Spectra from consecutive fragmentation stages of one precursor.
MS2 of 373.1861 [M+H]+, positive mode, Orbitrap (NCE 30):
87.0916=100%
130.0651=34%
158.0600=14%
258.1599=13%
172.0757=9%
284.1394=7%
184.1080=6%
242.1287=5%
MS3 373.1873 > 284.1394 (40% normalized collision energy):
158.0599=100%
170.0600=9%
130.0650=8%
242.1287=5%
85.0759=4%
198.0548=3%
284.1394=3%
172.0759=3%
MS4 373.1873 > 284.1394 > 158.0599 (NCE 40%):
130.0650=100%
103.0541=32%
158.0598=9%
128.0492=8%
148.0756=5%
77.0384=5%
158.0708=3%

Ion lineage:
C19H25N4O4+ -(C3H7NO2)-> C16H18N3O2+
What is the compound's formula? C19H24N4O4
Proposed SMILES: O=C(O)CCNC(=O)N1CCN(C(=O)CCc2c[nH]c3ccccc23)CC1
What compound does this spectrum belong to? N-({4-[3-(1H-indol-3-yl)propanoyl]piperazin-1-yl}carbonyl)-beta-alanine
